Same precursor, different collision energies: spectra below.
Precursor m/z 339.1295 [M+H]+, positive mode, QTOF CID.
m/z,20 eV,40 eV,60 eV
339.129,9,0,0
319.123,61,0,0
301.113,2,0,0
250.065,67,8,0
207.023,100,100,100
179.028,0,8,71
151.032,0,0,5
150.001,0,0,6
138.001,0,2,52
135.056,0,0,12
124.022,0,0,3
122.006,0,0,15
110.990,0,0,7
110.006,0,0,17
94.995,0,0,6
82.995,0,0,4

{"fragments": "319.123 C15H19N4O2S+; 250.065 C11H12N3O2S+; 207.023 C9H7N2O2S+", "formula": "C15H19FN4O2S", "name": "6-(6-fluoro-6-methyl-1,4-diazepane-1-carbonyl)-3,5-dimethyl-3H,4H-thieno[2,3-d]pyrimidin-4-one", "smiles": "Cc1c(C(=O)N2CCNCC(C)(F)C2)sc2ncn(C)c(=O)c12"}
